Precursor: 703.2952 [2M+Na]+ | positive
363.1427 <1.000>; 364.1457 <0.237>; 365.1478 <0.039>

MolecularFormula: C18H20N4O3. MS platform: Bruker timsTOF Pro 2. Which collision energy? 20/40/60 eV combined. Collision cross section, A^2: 244.8.
